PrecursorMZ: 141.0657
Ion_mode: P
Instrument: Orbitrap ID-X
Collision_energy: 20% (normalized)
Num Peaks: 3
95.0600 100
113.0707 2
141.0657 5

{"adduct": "[M+H]+", "candidate_formulas": "C6H8N2O2 (-1.1 ppm)", "formula": "C6H8N2O2", "precursor_ion": "C6H9N2O2+", "fragments": "95.0600 C5H7N2+", "smiles": "Cn1ccc(CC(=O)O)n1"}
